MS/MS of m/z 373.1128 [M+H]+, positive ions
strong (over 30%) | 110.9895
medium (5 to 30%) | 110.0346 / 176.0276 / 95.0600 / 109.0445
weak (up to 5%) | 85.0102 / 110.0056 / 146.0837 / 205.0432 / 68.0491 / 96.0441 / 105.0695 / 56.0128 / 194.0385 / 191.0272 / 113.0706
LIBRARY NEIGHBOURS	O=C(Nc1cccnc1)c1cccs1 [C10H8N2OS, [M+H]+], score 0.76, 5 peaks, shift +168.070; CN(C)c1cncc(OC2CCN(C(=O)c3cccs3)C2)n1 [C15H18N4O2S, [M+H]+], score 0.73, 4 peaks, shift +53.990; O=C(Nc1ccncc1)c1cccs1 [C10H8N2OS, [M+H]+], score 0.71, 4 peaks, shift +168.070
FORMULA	C18H17FN4O2S
PRECURSOR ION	C18H18FN4O2S+
SMILES	O=C(NCc1cccc(F)c1)N1CCC(c2noc(-c3cccs3)n2)C1
INSTRUMENT	Orbitrap ID-X
COLLISION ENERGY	NCE 60
